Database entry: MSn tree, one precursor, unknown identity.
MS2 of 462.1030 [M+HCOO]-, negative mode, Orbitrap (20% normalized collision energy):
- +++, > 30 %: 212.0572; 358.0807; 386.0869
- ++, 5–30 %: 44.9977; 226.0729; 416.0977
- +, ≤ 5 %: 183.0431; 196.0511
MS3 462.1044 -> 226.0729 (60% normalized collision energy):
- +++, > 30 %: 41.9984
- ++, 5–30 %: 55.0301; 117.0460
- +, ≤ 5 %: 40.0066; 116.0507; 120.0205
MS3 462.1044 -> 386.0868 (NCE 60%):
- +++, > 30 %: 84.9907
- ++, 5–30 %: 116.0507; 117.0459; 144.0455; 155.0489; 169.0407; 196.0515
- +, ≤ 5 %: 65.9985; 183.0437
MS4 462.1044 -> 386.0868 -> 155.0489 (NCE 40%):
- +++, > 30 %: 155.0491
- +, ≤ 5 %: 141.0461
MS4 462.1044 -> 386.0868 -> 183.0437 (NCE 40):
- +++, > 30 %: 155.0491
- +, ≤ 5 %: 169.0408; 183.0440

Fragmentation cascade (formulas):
C20H15F3N5O5- -(C9H7F3O4)-> C11H8N5O-
- Give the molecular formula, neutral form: C19H14F3N5O3
- Molecular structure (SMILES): O=c1c2nnn(-c3ccccc3)c2ncn1CC(O)c1ccc(OC(F)(F)F)cc1
